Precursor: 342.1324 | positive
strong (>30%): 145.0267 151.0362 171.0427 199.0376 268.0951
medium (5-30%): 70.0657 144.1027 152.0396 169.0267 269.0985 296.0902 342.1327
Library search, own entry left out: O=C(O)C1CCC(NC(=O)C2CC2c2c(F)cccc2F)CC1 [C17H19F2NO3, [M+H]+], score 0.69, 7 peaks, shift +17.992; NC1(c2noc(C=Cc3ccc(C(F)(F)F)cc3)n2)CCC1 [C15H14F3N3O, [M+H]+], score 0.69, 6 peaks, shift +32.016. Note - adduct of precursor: [M+H]+. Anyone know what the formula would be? C17H18F3NO3. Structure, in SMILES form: CCOC(=O)C1CCCN1C(=O)C1CC1c1cc(F)c(F)c(F)c1. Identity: ethyl (2R)-1-[2-(3,4,5-trifluorophenyl)cyclopropanecarbonyl]pyrrolidine-2-carboxylate. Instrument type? Bruker timsTOF Pro 2. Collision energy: stepped 20/40/60 eV.
